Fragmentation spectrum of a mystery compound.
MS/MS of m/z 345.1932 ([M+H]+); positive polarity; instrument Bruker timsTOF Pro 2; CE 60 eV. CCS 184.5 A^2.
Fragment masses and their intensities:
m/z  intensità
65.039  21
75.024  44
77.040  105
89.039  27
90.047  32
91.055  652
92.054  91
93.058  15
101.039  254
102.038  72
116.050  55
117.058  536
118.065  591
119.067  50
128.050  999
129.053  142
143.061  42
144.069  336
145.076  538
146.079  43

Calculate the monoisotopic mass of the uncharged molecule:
344.1848
Any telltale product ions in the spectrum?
77.040 = phenyl
Deduce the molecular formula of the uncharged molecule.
C18H24N4O3
Report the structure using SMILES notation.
O1CCC(CCCC(=O)Nc2ccc(-n3cc(CO)nn3)cc2)CC1
